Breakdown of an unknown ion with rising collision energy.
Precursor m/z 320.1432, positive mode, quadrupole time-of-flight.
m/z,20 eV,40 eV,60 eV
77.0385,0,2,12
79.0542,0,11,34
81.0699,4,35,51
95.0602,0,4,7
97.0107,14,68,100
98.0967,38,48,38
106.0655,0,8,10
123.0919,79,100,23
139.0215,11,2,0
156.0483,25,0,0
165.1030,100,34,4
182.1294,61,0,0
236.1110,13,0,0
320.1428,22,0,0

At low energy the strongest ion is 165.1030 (C9H13N2O+), but at high energy 97.0107 (C5H5S+) outgrows it.
1. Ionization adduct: [M+H]+
2. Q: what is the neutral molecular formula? C16H21N3O2S
3. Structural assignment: Cc1nc(C2(NC(=O)CCc3cccs3)CCCCC2)no1
